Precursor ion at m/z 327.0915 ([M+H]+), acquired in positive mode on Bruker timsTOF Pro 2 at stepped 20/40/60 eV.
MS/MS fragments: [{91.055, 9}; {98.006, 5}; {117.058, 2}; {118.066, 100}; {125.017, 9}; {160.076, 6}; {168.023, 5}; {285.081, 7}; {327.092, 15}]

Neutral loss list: C2H2O (ketene) to 285.081. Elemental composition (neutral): C16H14N4O2S. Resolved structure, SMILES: CC(=O)N1c2ccccc2CC1c1nc(Cc2cncs2)no1. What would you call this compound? 1-[(2S)-2-{3-[(1,3-thiazol-5-yl)methyl]-1,2,4-oxadiazol-5-yl}-2,3-dihydro-1H-indol-1-yl]ethan-1-one.
